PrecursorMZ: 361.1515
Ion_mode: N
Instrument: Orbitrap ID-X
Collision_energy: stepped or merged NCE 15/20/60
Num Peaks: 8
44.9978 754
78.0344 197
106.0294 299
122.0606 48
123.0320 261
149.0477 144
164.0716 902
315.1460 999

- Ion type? [M+HCOO]-
- Top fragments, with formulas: 315.1460 C16H19N4O3-; 164.0716 C9H10NO2-; 122.0606 C7H8NO-; 106.0294 C6H4NO-; 78.0344 C5H4N-
- State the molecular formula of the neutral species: C16H20N4O3
- Sum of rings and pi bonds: 9
- Functional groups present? urea, benzene ring, pyrazole
- What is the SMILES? CC1(C)Oc2ccc(NC(=O)Nc3cn(C)nc3CC)cc2O1
- Name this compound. 1-(2,2-dimethyl-1,3-dioxaindan-5-yl)-3-(3-ethyl-1-methyl-1H-pyrazol-4-yl)urea
